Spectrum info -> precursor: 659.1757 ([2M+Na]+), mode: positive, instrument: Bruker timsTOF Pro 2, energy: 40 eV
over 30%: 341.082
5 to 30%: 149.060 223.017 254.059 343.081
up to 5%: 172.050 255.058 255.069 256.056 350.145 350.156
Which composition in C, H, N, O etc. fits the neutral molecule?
C17H18O4S
Give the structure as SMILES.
Cc1ccccc1CS(=O)(=O)Cc1cccc2c1OCCO2
What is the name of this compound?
5-{[(2-methylphenyl)methanesulfonyl]methyl}-2,3-dihydro-1,4-benzodioxine
